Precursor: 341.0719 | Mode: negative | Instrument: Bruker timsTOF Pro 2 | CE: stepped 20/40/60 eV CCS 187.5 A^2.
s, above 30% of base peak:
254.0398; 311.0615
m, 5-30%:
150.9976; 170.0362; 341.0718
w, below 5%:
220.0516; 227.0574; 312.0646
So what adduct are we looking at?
[M-H]-
Top-ranked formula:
C16H14N4O3S
Determine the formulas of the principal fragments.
311.0615 C15H11N4O2S-, 170.0362 C9H4N3O-, 150.9976 C6H3N2OS-
List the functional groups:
amide; benzene ring; thiazole
Deduced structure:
c12sc(NC(=O)c3cccc(-c4nnc(C)o4)c3)nc1CCOC2
Q: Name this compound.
3-(5-methyl-1,3,4-oxadiazol-2-yl)-N-{4H,6H,7H-pyrano[4,3-d][1,3]thiazol-2-yl}benzamide
